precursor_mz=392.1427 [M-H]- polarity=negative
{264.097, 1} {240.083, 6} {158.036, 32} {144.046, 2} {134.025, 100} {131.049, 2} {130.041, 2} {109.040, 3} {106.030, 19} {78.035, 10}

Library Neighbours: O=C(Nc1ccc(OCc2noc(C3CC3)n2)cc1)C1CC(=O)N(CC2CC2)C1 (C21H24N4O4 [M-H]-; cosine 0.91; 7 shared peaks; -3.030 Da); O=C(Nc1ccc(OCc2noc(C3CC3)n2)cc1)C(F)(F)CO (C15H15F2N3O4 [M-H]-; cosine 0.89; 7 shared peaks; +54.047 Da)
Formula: C22H20FN3O3
Precursor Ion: C22H19FN3O3-
Fragments: 240.083 C15H11FNO-; 158.036 C8H4N3O-; 134.025 C7H4NO2-; 106.030 C6H4NO-; 78.035 C5H4N-
Smiles: O=C(Nc1ccc(OCc2noc(C3CC3)n2)cc1)C1(c2ccc(F)cc2)CC1
Instrument: Bruker timsTOF Pro 2
Collision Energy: 60 eV
Ccs: 202.1
